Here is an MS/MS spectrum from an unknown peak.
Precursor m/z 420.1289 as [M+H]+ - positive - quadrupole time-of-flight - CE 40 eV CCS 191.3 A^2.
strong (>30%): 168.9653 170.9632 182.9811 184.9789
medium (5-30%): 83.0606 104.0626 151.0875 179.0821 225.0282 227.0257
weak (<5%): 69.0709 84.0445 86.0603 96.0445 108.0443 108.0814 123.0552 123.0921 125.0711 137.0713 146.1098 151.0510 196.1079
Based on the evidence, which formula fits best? C20H26BrN3O2. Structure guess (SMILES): C1(c2noc(CCCC(=O)NC(C)(c3ccc(Br)cc3)C(C)C)n2)CC1.
